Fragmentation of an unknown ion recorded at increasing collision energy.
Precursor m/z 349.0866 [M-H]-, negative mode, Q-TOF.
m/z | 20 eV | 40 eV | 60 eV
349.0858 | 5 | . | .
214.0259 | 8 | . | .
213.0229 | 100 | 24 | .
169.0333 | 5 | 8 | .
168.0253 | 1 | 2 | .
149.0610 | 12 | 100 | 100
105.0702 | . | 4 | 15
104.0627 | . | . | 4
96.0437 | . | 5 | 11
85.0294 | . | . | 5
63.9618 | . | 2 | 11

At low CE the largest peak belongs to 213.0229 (C9H9O4S-); by high CE, 149.0610 (C9H9O2-) is largest.
Formula	C16H18N2O5S
Smiles	Cc1cc(C)c(S(=O)(=O)Nc2c(C)noc2C2CC2)cc1C(=O)O
Name	5-[(5-cyclopropyl-3-methyl-1,2-oxazol-4-yl)sulfamoyl]-2,4-dimethylbenzoic acid
